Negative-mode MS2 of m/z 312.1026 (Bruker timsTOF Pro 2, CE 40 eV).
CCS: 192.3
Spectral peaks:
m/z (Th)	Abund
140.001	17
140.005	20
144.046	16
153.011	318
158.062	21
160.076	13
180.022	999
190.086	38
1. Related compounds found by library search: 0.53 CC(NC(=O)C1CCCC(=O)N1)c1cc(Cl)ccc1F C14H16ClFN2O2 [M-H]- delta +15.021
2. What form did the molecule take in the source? [M-H]-
3. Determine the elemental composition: C15H20ClNO4
4. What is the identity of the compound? 4-{[3-chloro-4-(propan-2-yloxy)phenyl]methyl}morpholine-3-carboxylic acid
5. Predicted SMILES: C1OCCN(Cc2ccc(OC(C)C)c(Cl)c2)C1C(=O)O
